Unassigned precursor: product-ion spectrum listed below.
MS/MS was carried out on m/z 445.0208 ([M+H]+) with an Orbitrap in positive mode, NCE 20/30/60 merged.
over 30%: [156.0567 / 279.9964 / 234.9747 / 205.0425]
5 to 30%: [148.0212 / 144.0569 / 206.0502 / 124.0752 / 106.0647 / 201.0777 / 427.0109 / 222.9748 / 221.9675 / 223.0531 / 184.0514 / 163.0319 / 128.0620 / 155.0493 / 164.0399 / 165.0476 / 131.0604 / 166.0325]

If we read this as [M+H]+, the neutral should be 445.0208 - 1.0073 = 444.0135 Da.
Allowing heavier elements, C20H17BrN2O3S fits at -1.8 ppm (RDBE 13).
Formulas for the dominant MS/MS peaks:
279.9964 C12H11BrNO2+, loss of C8H7NOS
206.0502 C10H10N2OS+, loss of C10H8BrO2
205.0425 C10H9N2OS+, loss of C10H9BrO2
201.0777 C12H11NO2+, loss of C8H7BrNOS
156.0567 C11H8O+, loss of C9H10BrN2O2S
148.0212 C8H6NS+, loss of C12H12BrNO3
144.0569 C10H8O+, loss of C10H10BrN2O2S
124.0752 C7H10NO+, loss of C13H8BrNO2S
106.0647 C7H8N+, loss of C13H10BrNO3S
Likely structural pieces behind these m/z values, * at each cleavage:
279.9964 *NC(=O)COc1ccc2ccccc2c1Br
206.0502 *CC(=O)NC(=S)Nc1cccc(C*)c1
205.0425 *CC(=O)NC(=S)Nc1cccc(C*)c1
201.0777 *NC(=O)COc1ccc2ccccc2c1*
Conclusion: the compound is O=C(COc1ccc2ccccc2c1Br)NC(=S)Nc1cccc(CO)c1, formula C20H17BrN2O3S.
